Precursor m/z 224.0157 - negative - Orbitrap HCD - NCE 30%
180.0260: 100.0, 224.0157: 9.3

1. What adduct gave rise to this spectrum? [M-H]-
2. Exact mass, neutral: 225.0237
3. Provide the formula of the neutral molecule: C10H5F2NO3
4. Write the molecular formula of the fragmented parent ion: C10H4F2NO3-
5. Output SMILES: O=C(O)c1c[nH]c2cc(F)c(F)cc2c1=O
